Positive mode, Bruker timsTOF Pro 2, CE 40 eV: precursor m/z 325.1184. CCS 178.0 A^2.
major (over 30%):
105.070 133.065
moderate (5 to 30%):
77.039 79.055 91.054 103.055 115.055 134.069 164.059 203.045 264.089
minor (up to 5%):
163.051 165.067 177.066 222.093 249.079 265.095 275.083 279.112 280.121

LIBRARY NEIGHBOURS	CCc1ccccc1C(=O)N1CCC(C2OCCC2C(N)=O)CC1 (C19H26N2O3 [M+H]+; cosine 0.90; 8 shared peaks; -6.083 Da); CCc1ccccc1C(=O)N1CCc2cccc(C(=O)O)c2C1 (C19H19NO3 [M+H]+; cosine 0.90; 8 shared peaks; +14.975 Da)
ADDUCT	[M+H]+
CANDIDATE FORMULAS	C8H20ClF3N6S (+0.1 ppm), C18H16N2O4 (+0.4 ppm), C12H21ClF4O3 (-1.3 ppm), C19H12N6 (-3.8 ppm), C7H19ClF2N6O4 (-4.1 ppm); 64 CHNOPSFCl formulas within 10 ppm
FORMULA	C18H16N2O4
GROUPS	amide; benzene ring
SMILES	Cn1c(=O)oc2cc(NC(=O)C3OCCc4ccccc43)ccc21
